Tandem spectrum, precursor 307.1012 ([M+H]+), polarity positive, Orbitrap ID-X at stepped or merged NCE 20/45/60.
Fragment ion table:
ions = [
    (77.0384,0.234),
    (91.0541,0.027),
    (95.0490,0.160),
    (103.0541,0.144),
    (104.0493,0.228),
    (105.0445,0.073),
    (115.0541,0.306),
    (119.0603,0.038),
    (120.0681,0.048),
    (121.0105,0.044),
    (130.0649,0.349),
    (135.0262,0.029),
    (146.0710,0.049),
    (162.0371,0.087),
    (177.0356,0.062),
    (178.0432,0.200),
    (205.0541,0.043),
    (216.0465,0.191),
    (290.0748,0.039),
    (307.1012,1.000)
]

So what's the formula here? C17H14N4S. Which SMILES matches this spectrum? C1=C(c2ccccc2)Sc2nnc(-c3ccccc3)n2NC1. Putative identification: 3,8-diphenyl-5,6-dihydro[1,2,4]triazolo[3,4-b][1,3,4]thiadiazepine.
